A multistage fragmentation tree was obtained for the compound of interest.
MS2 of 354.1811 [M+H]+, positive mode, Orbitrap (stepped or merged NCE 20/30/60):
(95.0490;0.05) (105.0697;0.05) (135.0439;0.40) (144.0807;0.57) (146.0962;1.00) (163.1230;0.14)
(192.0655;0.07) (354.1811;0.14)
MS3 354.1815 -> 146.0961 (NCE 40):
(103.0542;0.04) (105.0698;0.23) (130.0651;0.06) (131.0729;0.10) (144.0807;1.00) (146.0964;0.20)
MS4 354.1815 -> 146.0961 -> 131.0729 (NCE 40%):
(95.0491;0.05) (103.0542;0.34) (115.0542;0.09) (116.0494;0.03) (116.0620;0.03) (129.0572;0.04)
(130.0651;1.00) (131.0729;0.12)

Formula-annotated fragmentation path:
C20H24N3O3+ -(C10H12N2O3)-> C10H12N+ -(CH3)-> C9H9N+
1. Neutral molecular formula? C20H23N3O3
2. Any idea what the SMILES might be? COc1ccccc1C(=O)NCC(=O)NC1CN(C)Cc2ccccc21
